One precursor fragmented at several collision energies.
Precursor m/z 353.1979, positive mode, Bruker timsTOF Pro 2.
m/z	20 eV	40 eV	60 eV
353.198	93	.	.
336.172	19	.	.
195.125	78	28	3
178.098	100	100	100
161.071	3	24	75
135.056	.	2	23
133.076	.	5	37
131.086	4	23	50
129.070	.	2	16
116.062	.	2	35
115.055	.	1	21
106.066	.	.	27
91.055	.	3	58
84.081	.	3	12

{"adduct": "[M+H]+", "formula": "C20H24N4O2", "smiles": "Cc1ccc(C=CCC(=O)N2CCCCC2c2[nH]ncc2C(N)=O)cc1"}
